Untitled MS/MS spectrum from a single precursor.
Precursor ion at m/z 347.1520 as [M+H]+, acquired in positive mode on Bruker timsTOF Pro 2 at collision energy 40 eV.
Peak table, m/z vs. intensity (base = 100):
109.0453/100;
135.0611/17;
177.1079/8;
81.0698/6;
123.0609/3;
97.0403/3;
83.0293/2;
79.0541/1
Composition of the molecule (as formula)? C17H19FN4O3. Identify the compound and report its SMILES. C1CCCC1C(NC(=O)Cn1cc(C(=O)O)nn1)c1ccccc1F.
